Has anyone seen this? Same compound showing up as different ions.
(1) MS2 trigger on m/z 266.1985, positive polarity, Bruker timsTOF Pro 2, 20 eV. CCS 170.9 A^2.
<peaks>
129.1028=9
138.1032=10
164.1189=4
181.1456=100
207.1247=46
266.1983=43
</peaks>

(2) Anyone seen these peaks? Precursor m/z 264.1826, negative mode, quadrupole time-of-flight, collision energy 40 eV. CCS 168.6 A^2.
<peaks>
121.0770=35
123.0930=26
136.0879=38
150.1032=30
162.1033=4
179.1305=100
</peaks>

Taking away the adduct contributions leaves 265.1912 from 266.1985 as [M+H]+; 265.1899 from 264.1826 as [M-H]-.
Q: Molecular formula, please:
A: C13H23N5O
Q: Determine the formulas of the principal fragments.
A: from the [M-H]- precursor, 179.1305 C9H15N4-; 150.1032 C8H12N3-; 136.0879 C7H10N3-; 123.0930 C7H11N2-; 121.0770 C7H9N2-
Q: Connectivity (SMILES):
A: CC(C)NC(=O)NCCNc1ccnc(C(C)C)n1
